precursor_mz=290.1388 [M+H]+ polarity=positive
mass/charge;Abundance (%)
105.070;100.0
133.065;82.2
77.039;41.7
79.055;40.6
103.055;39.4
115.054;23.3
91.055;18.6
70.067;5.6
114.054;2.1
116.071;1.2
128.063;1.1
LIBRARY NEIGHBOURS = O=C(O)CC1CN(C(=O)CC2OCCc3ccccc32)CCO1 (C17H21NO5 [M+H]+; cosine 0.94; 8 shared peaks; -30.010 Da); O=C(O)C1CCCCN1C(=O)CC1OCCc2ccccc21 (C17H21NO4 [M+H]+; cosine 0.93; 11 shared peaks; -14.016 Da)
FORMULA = C16H19NO4
SMILES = O=C(O)C1CCCN1C(=O)CC1OCCc2ccccc21
INSTRUMENT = Bruker timsTOF Pro 2
COLLISION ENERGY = 60 eV
CCS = 162.2
